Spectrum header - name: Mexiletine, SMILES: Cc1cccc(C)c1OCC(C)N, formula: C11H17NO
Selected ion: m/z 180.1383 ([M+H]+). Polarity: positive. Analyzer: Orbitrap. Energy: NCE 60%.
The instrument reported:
Strong [over 30%]: 95.049,79.054,58.065. Medium [5 to 30%]: 105.070,103.055,91.055,77.039,43.042,42.034,41.039. Weak [up to 5%]: 121.065,93.070,53.039,51.023.
